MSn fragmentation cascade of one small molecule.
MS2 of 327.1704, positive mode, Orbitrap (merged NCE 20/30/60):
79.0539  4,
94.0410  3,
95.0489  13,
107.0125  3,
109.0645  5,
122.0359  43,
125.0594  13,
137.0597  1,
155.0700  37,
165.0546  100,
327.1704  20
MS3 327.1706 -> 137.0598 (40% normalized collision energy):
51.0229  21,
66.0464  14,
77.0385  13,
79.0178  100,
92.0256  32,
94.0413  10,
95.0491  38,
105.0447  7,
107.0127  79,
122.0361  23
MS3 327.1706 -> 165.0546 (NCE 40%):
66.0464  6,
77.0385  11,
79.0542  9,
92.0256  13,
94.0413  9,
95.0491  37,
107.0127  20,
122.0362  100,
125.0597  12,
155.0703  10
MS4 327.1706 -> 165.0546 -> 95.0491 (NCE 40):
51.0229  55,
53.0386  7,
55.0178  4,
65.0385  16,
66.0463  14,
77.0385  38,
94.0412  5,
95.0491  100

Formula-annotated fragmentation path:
C19H23N2O3+ -(C11H14N2O)-> C8H9O2+
C19H23N2O3+ -(C10H14N2)-> C9H9O3+ -(C3H2O2)-> C6H7O+
Adduct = [M+H]+
Formula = C19H22N2O3
Name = 1-(3,5-dimethoxybenzoyl)-N-phenylpyrrolidin-3-amine
Smiles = COc1cc(OC)cc(C(=O)N2CCC(Nc3ccccc3)C2)c1
